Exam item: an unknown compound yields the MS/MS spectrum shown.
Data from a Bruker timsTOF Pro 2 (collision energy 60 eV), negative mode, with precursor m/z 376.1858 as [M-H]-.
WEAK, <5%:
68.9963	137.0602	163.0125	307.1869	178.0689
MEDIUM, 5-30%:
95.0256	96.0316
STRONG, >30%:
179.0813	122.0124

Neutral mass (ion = [M-H]-): 376.1858 + 1.0073 = 377.1931 Da.
Of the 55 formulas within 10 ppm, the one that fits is C17H26F3N3O3 (+1.2 ppm, RDBE 5).
Formulas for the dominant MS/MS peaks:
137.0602 C8H9O2-, loss of C9H16F3N3O
122.0124 C5H2N2O2-, loss of C12H23F3NO
96.0316 C4H4N2O-, loss of C13H21F3NO2
95.0256 C4H3N2O-, loss of C13H22F3NO2
68.9963 CF3-, loss of C16H25N3O3
Possible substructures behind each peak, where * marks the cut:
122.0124 *C(=O)Cc1cc(=O)n(*)[nH]1
68.9963 *C(F)(F)F
Annotation: CC(C)Cn1[nH]c(CC(=O)N2CCC(C(C)(O)C(F)(F)F)CC2)cc1=O, C17H26F3N3O3
